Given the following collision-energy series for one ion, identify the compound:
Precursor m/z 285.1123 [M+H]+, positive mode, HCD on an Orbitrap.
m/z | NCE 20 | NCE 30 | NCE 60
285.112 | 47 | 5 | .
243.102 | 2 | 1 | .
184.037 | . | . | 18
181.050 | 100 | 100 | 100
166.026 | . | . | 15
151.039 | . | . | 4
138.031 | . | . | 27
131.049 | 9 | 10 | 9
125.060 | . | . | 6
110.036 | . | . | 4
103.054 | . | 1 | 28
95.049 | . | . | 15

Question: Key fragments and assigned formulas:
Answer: 181.050 C9H9O4+; 166.026 C8H6O4+; 138.031 C7H6O3+; 131.049 C9H7O+; 103.054 C8H7+; 95.049 C6H7O+
Question: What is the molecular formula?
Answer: C17H16O4
Question: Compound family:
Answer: Linear 1,3-diarylpropanoids / Chalcones and dihydrochalcones
Question: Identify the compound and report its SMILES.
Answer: COc1cc(O)c(C(=O)C=Cc2ccccc2)c(OC)c1
Question: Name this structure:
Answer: Flavokawain b
